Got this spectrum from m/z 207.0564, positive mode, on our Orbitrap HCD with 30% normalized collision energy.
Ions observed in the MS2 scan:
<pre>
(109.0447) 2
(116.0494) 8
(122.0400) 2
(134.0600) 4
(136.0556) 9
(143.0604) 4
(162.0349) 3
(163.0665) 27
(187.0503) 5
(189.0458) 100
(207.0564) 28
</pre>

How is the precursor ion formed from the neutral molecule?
[M+H]+
Parent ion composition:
C10H8FN2O2+
m/z 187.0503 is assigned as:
C10H7N2O2+
Predicted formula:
C10H7FN2O2
Structure, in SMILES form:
O=C(O)c1cn[nH]c1-c1ccccc1F
Name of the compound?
3-(2-FLUOROPHENYL)-1H-PYRAZOLE-4-CARBOXYLIC ACID
